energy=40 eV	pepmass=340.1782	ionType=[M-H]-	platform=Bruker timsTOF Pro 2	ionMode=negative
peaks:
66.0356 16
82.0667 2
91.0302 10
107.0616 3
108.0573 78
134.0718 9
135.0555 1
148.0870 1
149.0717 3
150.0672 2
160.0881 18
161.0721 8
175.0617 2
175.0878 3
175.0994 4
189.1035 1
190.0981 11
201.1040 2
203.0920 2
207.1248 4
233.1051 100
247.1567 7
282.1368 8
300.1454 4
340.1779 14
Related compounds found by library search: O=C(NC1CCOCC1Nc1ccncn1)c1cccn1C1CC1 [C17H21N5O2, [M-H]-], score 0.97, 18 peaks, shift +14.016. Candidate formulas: C18H23N5O2 (+0.9 ppm), C13H24ClN9 (+3.4 ppm), C17H28ClN3O2 (-4.5 ppm), C17H27NO6 (+4.8 ppm), C10H28ClN9S (-6.5 ppm); 32 CHNOPSFCl formulas within 10 ppm. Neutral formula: C18H23N5O2. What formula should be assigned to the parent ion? C18H22N5O2-. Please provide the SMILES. Cc1nccc(NC2COCCC2NC(=O)c2cccn2C2CC2)n1.
